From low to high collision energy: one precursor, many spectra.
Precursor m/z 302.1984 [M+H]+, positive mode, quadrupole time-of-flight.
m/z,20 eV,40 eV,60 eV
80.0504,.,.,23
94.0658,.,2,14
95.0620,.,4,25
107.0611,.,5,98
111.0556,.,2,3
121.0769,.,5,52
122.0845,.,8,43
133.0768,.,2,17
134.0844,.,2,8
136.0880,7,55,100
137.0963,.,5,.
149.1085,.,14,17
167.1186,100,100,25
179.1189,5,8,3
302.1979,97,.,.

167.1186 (C9H15N2O+) is most intense at low collision energy but is overtaken by 136.0880 (C7H10N3+) at high collision energy.
Fragments: 167.1186 C9H15N2O+, 149.1085 C9H13N2+, 136.0880 C7H10N3+, 133.0768 C8H9N2+, 122.0845 C7H10N2+, 121.0769 C7H9N2+, 107.0611 C6H7N2+, 95.0620 C5H7N2+
Formula: C16H23N5O
Smiles: Cc1cnc(NCC2CCCOC2c2nccn2C)nc1C
